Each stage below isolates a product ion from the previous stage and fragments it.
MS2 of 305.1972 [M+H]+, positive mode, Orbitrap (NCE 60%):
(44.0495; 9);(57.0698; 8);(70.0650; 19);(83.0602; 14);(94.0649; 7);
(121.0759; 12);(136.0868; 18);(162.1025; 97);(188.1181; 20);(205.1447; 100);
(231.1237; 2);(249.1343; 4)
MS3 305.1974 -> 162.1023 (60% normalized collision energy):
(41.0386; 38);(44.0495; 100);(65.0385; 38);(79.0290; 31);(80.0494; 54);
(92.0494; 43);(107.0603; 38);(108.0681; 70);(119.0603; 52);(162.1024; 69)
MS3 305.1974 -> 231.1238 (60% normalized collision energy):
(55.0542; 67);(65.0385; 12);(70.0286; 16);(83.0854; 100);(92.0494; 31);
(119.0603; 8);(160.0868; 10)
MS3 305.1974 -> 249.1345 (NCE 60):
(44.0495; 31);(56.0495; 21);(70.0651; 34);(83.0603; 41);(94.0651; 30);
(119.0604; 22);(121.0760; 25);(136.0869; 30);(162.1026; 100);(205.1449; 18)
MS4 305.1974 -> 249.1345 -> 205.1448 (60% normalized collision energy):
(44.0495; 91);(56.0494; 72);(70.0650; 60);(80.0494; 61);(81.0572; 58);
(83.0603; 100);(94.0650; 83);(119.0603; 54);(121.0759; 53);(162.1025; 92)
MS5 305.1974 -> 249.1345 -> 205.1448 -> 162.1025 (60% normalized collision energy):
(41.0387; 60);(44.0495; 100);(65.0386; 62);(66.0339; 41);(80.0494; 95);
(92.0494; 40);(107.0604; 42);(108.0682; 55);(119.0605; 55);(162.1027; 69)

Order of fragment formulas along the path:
C16H25N4O2+ -(C7H13NO2)-> C9H12N3+
C16H25N4O2+ -(C4H10O)-> C12H15N4O+
C16H25N4O2+ -(C4H8)-> C12H17N4O2+ -(CO2)-> C11H17N4+ -(C2H5N)-> C9H12N3+
1. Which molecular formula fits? C16H24N4O2
2. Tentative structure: CC(C)(C)OC(=O)N1CCN(c2ccc(C3CC3)nn2)CC1
